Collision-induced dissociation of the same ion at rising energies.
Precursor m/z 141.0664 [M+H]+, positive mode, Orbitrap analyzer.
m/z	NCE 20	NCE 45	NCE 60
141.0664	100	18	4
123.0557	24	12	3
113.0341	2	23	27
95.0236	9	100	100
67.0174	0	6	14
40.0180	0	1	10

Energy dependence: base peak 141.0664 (C6H9N2O2+) at low CE -> 95.0236 (C4H3N2O+) at high CE.
Q: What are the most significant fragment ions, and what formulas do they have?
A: 123.0557 C6H7N2O+, 113.0341 C4H5N2O2+, 95.0236 C4H3N2O+
Q: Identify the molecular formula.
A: C6H8N2O2
Q: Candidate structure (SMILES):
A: C(=O)(O)c1ccn(CC)n1
